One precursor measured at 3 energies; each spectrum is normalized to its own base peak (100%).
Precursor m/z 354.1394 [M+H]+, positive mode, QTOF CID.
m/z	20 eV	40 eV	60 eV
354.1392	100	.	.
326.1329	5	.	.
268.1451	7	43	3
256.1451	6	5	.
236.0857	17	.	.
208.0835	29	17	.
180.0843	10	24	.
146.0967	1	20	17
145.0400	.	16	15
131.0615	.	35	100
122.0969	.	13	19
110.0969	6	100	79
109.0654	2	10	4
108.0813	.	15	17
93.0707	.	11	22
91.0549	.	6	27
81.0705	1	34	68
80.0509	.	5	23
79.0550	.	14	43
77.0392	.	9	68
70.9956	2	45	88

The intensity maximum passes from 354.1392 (C18H20N5OS+) at low energy to 131.0615 (C8H7N2+) at high energy.
- Top-ranked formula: C18H19N5OS
- SMILES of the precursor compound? c1ccc(-c2noc(C34CCCC3CN(Cc3csnn3)C4)n2)cc1
